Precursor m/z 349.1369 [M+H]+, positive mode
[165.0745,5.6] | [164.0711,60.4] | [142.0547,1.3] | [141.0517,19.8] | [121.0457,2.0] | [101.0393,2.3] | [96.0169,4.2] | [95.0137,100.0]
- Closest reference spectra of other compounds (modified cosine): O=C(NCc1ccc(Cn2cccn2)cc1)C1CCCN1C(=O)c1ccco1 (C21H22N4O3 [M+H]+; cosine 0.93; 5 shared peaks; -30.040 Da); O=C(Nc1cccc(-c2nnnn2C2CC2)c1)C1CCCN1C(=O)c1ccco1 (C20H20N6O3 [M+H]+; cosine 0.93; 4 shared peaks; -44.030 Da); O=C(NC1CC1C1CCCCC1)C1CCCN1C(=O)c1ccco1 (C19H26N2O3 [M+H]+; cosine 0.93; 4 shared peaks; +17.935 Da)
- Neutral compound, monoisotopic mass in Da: 348.1285
- Suggest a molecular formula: C18H18F2N2O3
- Assign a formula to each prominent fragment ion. 164.0711 C9H10NO2+, 141.0517 C8H7F2+
- Structure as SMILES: CC(NC(=O)C1CCCN1C(=O)c1ccco1)c1ccc(F)c(F)c1
- Instrument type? Bruker timsTOF Pro 2
- Which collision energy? 40 eV
- Collision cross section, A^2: 183.2
